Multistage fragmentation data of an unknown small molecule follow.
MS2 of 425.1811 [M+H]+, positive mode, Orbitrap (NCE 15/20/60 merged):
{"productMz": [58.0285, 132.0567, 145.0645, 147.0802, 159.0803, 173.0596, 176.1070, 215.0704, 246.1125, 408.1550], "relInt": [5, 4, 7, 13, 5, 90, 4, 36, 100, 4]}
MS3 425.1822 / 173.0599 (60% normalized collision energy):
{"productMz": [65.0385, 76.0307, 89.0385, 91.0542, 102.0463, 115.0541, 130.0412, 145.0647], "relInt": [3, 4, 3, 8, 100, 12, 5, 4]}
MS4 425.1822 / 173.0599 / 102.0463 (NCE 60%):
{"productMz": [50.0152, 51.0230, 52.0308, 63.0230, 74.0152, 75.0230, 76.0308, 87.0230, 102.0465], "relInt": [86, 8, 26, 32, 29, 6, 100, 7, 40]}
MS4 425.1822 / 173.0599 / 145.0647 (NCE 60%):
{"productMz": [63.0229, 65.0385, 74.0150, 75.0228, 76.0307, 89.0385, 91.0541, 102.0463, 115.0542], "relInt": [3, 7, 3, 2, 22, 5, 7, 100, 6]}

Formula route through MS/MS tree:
C22H25N4O5+, minus C11H16N4O3 gives C11H9O2+, minus C3H3O2 gives C8H6+
C22H25N4O5+, minus C11H16N4O3 gives C11H9O2+, minus CO gives C10H9O+
What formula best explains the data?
C22H24N4O5
Molecular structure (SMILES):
COc1ccc(C2C(C(=O)Nc3cccc(C(=O)NC(N)=O)c3)CCC(=O)N2C)cc1
